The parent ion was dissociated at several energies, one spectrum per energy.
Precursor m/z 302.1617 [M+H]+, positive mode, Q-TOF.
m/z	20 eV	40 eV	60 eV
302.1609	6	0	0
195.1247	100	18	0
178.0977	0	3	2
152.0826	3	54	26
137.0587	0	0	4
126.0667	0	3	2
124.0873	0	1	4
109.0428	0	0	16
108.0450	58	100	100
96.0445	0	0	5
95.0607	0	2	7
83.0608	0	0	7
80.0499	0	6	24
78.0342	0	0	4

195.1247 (C9H15N4O+) rules the low-energy spectrum, and 108.0450 (C6H6NO+) rules the high-energy one.
1. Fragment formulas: 195.1247 C9H15N4O+, 152.0826 C7H10N3O+, 108.0450 C6H6NO+, 80.0499 C5H6N+
2. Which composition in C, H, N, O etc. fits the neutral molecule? C15H19N5O2
3. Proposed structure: COc1ccnc(N2CCN(C(=O)c3c[nH]cc3C)CC2)n1
